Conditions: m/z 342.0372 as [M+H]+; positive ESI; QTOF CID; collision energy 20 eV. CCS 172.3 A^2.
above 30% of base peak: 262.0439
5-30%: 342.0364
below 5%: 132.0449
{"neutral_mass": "341.0289", "formula": "C15H13ClFNO3S", "precursor_ion": "C15H14ClFNO3S+", "fragments": "262.0439 C14H10ClFNO+; 132.0449 C8H6NO+", "smiles": "CS(=O)(=O)Cc1cccc(NC(=O)c2ccc(Cl)cc2F)c1"}
